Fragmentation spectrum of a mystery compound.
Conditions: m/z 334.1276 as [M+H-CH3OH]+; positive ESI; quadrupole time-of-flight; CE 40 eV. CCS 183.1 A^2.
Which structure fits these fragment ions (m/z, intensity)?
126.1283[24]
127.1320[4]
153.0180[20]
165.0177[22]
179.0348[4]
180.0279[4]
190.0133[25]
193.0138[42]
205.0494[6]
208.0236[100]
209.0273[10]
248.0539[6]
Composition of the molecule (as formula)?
C19H24FNO3S
Compound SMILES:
COCc1c(C(=O)N(CC2CCC2)C(C)CO)sc2cccc(F)c12
Record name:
N-(cyclobutylmethyl)-4-fluoro-N-(1-hydroxypropan-2-yl)-3-(methoxymethyl)-1-benzothiophene-2-carboxamide
